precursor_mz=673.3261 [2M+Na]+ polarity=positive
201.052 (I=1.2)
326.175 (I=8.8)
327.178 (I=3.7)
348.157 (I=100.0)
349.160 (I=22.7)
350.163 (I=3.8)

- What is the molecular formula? C20H23NO3
- Report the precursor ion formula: C40H46N2NaO6+
- Molecular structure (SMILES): COc1cc(C)ccc1OCC(=O)N1c2ccccc2CCC1C
- MS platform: Bruker timsTOF Pro 2
- Which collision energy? 40 eV
- CCS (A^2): 266.5
